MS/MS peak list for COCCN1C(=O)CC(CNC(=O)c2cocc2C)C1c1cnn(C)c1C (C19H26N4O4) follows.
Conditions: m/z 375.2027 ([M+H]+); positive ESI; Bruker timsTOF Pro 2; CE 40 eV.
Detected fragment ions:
154.0866 : 100 <C8H12NO2+>, 147.0927 : 48 <C9H11N2+>, 175.0875 : 40 <C10H11N2O+>, 135.0926 : 33 <C8H11N2+>, 218.1263 : 33, 142.0861 : 21 <C7H12NO2+>, 206.1315 : 19 <C11H16N3O+>, 93.0585 : 13 <C6H7N+>, 149.1028 : 12, 149.1085 : 11 <C9H13N2+>, 123.0918 : 11 <C7H11N2+>, 108.0796 : 11 <C7H10N+>, 149.0837 : 11, 96.0450 : 10 <C5H6NO+>, 187.0864 : 10 <C11H11N2O+>, 96.0558 : 9
